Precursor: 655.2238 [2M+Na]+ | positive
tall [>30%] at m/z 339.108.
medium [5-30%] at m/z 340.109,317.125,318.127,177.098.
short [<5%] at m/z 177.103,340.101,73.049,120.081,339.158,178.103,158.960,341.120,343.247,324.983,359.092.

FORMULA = C15H16N4O4
FRAGMENTS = 177.103 C10H13N2O+
SMILES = CN1CCc2ccc(NC(=O)CN3CC(=O)NC3=O)cc2C1=O
INSTRUMENT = Bruker timsTOF Pro 2
COLLISION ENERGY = 20/40/60 eV combined
